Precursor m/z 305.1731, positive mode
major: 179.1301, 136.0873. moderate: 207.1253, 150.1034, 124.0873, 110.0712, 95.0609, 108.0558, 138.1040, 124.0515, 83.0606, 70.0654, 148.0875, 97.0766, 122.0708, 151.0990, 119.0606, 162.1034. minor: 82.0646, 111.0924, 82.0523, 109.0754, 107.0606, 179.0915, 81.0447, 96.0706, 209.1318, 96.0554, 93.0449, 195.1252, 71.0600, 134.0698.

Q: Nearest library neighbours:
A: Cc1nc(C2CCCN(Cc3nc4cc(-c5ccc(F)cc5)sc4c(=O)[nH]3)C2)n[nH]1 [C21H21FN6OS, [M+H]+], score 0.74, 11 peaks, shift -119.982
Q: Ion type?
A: [M+H]+
Q: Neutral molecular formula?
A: C14H20N6O2
Q: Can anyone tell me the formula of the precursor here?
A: C14H21N6O2+
Q: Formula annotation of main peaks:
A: 207.1253 C10H15N4O+; 179.1301 C9H15N4+; 136.0873 C7H10N3+
Q: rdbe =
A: 8
Q: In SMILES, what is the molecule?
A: CCc1noc(C(C)N2CCN(c3cnn(C)c3)C(=O)C2)n1
Q: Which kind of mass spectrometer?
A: Bruker timsTOF Pro 2
Q: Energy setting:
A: 40 eV
Q: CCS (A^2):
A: 176.0
